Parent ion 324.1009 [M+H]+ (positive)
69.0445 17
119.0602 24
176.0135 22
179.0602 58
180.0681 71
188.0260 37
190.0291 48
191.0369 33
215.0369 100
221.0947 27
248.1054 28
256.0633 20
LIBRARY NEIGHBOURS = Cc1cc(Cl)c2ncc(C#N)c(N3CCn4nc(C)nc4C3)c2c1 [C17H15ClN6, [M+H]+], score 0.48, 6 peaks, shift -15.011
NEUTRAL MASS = 323.0938
CANDIDATE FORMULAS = C17H14ClN5 (-0.5 ppm), C11H15F2N3O6 (+2.3 ppm), C7H20ClFN5O4P (+3.3 ppm), C14H20ClF2NOS (+4.3 ppm), C11H18FN3O5S (-4.6 ppm); 34 CHNOPSFCl formulas within 5 ppm
FORMULA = C17H14ClN5
SMILES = Cc1cc(-n2ccnc2)n2nc(C)c(-c3ccc(Cl)cc3)c2n1
INSTRUMENT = Orbitrap ID-X
COLLISION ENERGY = 60% (normalized)
